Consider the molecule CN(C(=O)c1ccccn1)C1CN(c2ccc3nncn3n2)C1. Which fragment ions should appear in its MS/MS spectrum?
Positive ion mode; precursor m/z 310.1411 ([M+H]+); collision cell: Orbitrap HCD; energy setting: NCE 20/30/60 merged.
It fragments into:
96.044 [331] [C5H6NO+]
119.060 [116] [C7H7N2+]
121.051 [808] [C5H5N4+]
147.055 [161] [C8H7N2O+]
148.062 [290] [C6H6N5+]
149.070 [406] [C6H7N5+]
161.071 [634] [C9H9N2O+]
174.078 [360] [C8H8N5+]
175.087 [335] [C10H11N2O+]
215.093 [330]
231.099 [118] [C10H11N6O+]
310.142 [1000] [C15H16N7O+]
